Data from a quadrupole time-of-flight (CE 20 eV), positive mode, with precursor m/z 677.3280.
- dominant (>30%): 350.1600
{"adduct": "[2M+Na]+", "formula": "C17H21N5O2"}
